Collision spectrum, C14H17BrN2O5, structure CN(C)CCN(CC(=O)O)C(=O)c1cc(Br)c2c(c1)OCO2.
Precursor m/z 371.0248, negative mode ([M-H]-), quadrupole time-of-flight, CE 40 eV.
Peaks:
Ion m/z | rel. int. %
238.959 | 3
237.951 | 4
217.100 | 8
217.093 | 4
189.104 | 2
168.929 | 8
146.072 | 3
78.919 | 100
Ion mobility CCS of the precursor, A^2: 192.8
